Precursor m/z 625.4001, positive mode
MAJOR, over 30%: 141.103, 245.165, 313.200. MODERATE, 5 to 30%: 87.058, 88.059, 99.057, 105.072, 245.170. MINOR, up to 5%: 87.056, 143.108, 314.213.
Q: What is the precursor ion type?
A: [2M+H]+
Q: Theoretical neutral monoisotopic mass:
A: 312.1950
Q: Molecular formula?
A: C18H24N4O
Q: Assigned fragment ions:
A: 313.200 C18H25N4O+; 245.165 C15H21N2O+; 141.103 C7H13N2O+; 105.072 C8H9+
Q: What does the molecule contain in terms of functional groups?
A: urea, benzene ring, imidazole
Q: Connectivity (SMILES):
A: CC(c1ccccc1)N(CC1CC1)C(=O)NCCn1ccnc1
Q: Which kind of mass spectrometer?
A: Bruker timsTOF Pro 2
Q: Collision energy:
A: stepped 20/40/60 eV
